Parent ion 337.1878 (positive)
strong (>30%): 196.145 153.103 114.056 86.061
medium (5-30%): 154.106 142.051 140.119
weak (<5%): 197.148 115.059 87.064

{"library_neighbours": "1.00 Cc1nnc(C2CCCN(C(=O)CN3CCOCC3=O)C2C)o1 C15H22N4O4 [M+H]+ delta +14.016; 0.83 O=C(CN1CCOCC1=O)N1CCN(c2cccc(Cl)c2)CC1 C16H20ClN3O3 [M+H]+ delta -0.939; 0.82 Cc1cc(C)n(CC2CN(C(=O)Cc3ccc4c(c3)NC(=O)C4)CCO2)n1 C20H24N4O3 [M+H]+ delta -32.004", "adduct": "[M+H]+", "neutral_mass": "336.1798", "candidate_formulas": "C16H24N4O4 (+2.3 ppm), C14H29FN4S2 (-3.7 ppm), C11H25ClN8O2 (+4.8 ppm), C18H31Cl2F (+5.5 ppm), C16H25ClN6 (-7.1 ppm); 28 CHNOPSFCl formulas within 10 ppm", "formula": "C16H24N4O4", "precursor_ion": "C16H25N4O4+", "smiles": "CCc1nnc(C2CCCN(C(=O)CN3CCOCC3=O)C2C)o1", "name": "4-{2-[(2S,3S)-3-(5-ethyl-1,3,4-oxadiazol-2-yl)-2-methylpiperidin-1-yl]-2-oxoethyl}morpholin-3-one", "instrument": "Bruker timsTOF Pro 2", "collision_energy": "40 eV", "ccs": "173.3"}
